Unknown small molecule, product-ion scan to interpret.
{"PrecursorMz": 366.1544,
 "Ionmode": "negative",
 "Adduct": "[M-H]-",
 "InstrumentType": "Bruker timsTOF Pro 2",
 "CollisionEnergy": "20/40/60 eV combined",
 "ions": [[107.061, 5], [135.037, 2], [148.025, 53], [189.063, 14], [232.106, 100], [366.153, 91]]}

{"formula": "C17H20F3N5O", "smiles": "C1(CN(C)C(=O)Nc2ccncc2C)CCc2nc(C(F)(F)F)cn2C1"}
